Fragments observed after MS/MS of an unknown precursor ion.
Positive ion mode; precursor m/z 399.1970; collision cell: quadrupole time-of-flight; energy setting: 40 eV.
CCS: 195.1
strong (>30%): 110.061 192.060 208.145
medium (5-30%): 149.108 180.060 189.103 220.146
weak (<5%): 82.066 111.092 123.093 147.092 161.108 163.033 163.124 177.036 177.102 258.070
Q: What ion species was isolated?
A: [M+H]+
Q: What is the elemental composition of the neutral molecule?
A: C20H26N6OS
Q: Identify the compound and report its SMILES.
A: C(C)c1cc2c(NCC3CC(=O)N(C)C3c3c(C)nn(C)c3C)ncnc2s1
